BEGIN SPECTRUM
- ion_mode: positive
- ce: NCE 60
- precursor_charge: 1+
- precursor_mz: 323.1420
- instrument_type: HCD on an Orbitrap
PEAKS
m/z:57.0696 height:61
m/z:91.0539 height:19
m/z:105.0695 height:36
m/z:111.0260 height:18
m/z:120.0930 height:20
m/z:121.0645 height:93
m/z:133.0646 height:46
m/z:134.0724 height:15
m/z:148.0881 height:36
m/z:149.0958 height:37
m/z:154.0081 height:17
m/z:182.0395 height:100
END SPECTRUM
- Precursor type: [M+H]+
- Chemical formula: C16H22N2O3S
- Give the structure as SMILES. CCOc1ccc(C(C)(C)C)cc1S(=O)(=O)n1ccc(C)n1
